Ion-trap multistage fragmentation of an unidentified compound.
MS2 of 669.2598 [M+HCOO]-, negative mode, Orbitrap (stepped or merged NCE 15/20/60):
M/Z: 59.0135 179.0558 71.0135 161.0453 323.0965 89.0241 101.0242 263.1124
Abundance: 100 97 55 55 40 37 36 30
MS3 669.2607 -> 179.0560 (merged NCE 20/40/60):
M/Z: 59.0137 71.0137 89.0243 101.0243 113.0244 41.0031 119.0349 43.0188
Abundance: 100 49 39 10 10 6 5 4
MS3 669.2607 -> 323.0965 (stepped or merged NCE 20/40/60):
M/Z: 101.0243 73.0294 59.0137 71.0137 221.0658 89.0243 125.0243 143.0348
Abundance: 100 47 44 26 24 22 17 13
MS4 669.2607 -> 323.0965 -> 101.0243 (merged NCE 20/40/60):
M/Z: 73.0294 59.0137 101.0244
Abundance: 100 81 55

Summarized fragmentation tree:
C28H45O18- -(C22H34O12)-> C6H11O6-
C28H45O18- -(C16H26O8)-> C12H19O10- -(C8H14O7)-> C4H5O3-
Formula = C27H44O16
Smiles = CC(C)CC(=O)OC1OC=C(COC2OC(COC3OC(CO)C(O)C(O)C3O)C(O)C(O)C2O)C2CC(O)C(CO)C12
Name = Kanokoside D
Main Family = Caprifoliaceae
